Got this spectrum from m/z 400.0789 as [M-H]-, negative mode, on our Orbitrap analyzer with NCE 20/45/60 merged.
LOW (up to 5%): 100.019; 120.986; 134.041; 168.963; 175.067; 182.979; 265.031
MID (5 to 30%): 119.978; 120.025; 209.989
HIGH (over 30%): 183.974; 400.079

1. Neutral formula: C19H17ClFN5S
2. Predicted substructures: tertiary amine, aniline nitrogen, nitrile, benzene ring, piperidine, thiophene, pyrimidine
3. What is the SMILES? N#Cc1cc(CN2CCC(Nc3ncnc4sc(Cl)cc34)CC2)ccc1F
